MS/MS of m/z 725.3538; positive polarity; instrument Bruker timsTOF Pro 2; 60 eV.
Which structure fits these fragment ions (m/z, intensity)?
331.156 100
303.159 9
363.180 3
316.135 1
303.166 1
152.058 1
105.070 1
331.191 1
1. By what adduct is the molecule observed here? [2M+H]+
2. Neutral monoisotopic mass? 362.1743
3. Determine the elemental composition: C21H22N4O2
4. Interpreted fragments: 331.156 C20H19N4O+
5. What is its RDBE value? 13
6. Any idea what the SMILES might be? COCc1cccc(CC(=O)Nc2cccc(-c3nc(C4CC4)n[nH]3)c2)c1
